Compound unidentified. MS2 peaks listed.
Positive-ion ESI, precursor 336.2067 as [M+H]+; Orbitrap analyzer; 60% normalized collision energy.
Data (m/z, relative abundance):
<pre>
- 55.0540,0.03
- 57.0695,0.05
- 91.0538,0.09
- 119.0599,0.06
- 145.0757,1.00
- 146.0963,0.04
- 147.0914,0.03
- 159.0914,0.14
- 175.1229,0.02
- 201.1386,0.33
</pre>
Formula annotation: C21H25N3O. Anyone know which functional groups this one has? amide; benzene ring; imidazole. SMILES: C(C)(C)Cn1c(C(C)NC(=O)Cc2ccccc2)nc2ccccc21.
